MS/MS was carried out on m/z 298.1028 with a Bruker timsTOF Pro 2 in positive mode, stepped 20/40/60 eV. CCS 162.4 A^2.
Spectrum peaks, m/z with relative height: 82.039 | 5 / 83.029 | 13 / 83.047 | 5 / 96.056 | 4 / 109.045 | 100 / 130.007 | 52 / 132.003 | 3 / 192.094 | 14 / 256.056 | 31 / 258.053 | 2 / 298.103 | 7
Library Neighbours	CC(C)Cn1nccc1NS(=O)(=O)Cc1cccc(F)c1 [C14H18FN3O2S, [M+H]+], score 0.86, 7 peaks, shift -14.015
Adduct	[M+H]+
Formula	C13H16FN3O2S
Precursor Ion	C13H17FN3O2S+
Fragments	256.056 C10H11FN3O2S+; 130.007 C3H4N3OS+; 109.045 C7H6F+
Diagnostic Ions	109.045 = fluorobenzyl
Smiles	CC(C)n1nccc1NS(=O)(=O)Cc1cccc(F)c1
Name	1-(3-fluorophenyl)-N-[1-(propan-2-yl)-1H-pyrazol-5-yl]methanesulfonamide
